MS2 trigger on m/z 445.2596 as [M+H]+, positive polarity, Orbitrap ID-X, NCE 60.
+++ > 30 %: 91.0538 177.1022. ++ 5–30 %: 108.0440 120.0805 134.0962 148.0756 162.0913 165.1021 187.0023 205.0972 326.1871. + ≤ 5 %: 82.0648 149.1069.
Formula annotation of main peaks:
326.1871 C19H24N3O2+, 205.0972 C11H13N2O2+, 177.1022 C10H13N2O+, 165.1021 C9H13N2O+, 162.0913 C10H12NO+, 134.0962 C9H12N+, 120.0805 C8H10N+, 91.0538 C7H7+
Diagnostic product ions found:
91.0538 = benzyl/tropylium
What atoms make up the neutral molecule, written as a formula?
C27H32N4O2
Structural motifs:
amide, tertiary amine, benzene ring, pyrimidine
SMILES:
C(c1ccccc1)N1CCc2nc(C(C)C)n(CC(=O)Nc3ccc(C)c(C)c3)c(=O)c2C1
